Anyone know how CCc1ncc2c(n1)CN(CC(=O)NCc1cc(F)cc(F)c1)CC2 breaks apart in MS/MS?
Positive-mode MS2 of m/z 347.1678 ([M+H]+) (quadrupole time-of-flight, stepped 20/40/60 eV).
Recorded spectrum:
mz, int
135.092, 60
136.099, 48
147.090, 100
148.089, 167
162.103, 347
163.111, 1000
176.119, 620
347.168, 426
